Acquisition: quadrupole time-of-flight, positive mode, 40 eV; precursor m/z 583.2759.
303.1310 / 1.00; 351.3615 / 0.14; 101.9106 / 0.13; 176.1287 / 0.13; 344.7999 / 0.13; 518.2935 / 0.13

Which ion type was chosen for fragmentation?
[2M+Na]+
Monoisotopic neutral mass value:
280.1423
Molecular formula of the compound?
C14H20N2O4
What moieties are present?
amide; morpholine
Propose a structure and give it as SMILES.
Cc1cnc(COCC(=O)N2CCOCC23CCC3)o1
